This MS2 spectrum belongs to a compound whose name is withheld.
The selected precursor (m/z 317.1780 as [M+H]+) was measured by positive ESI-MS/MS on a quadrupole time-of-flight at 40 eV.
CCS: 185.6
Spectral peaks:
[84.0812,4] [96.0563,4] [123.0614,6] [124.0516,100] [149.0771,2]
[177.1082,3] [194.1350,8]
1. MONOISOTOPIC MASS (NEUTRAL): 316.1699
2. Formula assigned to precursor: C17H22FN4O+
3. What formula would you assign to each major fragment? 194.1350 C12H17FN+; 124.0516 C5H6N3O+; 123.0614 C8H8F+
4. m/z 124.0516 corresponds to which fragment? C5H6N3O+
5. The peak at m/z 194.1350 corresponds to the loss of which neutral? C5H5N3O
6. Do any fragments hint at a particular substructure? 84.0812 = tetrahydropyridinium (piperidine type)
7. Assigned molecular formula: C17H21FN4O
8. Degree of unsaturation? 9
9. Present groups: urea; benzene ring; piperidine; pyrazole; aryl fluoride
10. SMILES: Cc1cc(F)ccc1C1CCN(C(=O)Nc2ccnn2C)CC1
